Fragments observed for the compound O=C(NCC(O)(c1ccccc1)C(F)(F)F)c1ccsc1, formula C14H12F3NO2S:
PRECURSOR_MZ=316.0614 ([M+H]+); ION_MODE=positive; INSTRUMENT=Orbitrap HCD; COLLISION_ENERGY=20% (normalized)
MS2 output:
(79.0208, 86)
(110.9895, 999) = C5H3OS+
(188.0678, 71) = C9H9F3N+
(278.0448, 25) = C14H10F2NOS+
(298.0508, 117) = C14H11F3NOS+
(316.0588, 102) = C14H13F3NO2S+
